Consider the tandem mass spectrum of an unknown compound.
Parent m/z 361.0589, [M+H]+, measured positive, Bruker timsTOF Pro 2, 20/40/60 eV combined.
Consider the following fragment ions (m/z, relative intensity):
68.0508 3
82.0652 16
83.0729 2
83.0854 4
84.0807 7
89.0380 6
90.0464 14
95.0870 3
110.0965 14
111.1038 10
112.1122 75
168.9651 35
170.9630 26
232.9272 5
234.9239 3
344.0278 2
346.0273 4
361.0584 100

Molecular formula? C14H21BrN2O2S. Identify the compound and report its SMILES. Cc1c(Br)cccc1S(=O)(=O)NCCC1CCCNC1.
